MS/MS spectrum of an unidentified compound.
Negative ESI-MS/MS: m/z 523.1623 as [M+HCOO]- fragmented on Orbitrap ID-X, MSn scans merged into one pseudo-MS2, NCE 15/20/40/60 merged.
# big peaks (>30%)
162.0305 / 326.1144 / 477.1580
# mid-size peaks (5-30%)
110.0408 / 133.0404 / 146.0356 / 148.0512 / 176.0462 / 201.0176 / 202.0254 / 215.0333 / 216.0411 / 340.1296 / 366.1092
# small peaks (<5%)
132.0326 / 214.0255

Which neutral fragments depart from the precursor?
CH2O2 (formic acid from the adduct) to 477.1580
Which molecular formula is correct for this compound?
C25H23FN4O5
Structural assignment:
COc1ccc(CCn2c(=O)c3ncccc3n(CC(=O)Nc3ccc(F)cc3)c2=O)cc1OC
